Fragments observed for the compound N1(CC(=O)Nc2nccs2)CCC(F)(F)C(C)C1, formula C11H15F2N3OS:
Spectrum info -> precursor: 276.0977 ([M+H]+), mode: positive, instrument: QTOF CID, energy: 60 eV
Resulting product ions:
**MAJOR** 76.0562,102.0722 [C5H9FN+],128.0880 [C7H11FN+],148.0943 [C7H12F2N+]
**MODERATE** 67.0546 [C5H7+],79.0543 [C6H7+],87.0608 [C5H8F+],106.0470 [C4H6F2N+],108.0813,120.0630 [C5H8F2N+]
**MINOR** 77.0392,81.0705 [C6H9+],100.0564 [C5H7FN+],101.0172 [C3H5N2S+],113.0172 [C4H5N2S+],126.0721
Ion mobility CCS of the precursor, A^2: 157.6
